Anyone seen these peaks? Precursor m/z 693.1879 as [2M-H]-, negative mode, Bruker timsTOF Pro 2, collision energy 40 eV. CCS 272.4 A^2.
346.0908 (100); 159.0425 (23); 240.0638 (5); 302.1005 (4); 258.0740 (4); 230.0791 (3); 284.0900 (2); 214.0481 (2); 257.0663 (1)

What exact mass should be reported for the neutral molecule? 347.0981
Composition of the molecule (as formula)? C15H16F3NO5
Rings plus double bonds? 7
Which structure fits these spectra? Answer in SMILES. O=C(O)CN(Cc1ccc(C(F)(F)F)cc1)C(=O)C1COCCO1
Chemical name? 2-[1-(1,4-dioxan-2-yl)-N-{[4-(trifluoromethyl)phenyl]methyl}formamido]acetic acid
